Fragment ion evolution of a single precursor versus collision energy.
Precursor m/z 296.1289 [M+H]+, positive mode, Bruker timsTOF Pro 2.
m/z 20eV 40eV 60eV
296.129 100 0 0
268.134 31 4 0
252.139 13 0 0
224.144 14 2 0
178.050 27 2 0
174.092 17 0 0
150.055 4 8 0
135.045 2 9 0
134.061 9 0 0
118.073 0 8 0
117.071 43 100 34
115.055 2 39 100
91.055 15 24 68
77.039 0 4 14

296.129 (C18H18NO3+) dominates at low energy and 115.055 (C9H7+) at high energy.
For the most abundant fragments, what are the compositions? 268.134 C17H18NO2+; 252.139 C17H18NO+; 224.144 C16H18N+; 178.050 C9H8NO3+; 174.092 C11H12NO+; 117.071 C9H9+; 115.055 C9H7+; 91.055 C7H7+. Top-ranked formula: C18H17NO3. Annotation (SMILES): O=C(Nc1ccc(C(=O)O)c(C)c1)C1(c2ccccc2)CC1.
